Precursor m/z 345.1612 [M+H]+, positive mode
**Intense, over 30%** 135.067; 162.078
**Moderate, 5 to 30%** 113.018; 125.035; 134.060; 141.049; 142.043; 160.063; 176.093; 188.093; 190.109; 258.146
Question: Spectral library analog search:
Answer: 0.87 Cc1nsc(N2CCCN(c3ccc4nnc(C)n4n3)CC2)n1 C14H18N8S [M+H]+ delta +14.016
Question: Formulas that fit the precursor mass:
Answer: C15H20N8S (+2.2 ppm), C11H25FN4O5S (+2.8 ppm), C22H20N2O2 (+4.2 ppm), C12H24N8S2 (-7.6 ppm); 61 CHNOPSFCl formulas within 10 ppm
Question: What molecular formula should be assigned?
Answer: C15H20N8S
Question: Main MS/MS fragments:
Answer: 190.109 C9H12N5+; 176.093 C8H10N5+; 162.078 C7H8N5+; 135.067 C6H7N4+; 113.018 C4H5N2S+
Question: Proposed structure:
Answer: Cc1nnc2ccc(N3CCCN(c4nc(CC)ns4)CC3)nn12
Question: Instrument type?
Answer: Bruker timsTOF Pro 2
Question: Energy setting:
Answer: 60 eV
Question: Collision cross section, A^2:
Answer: 172.9
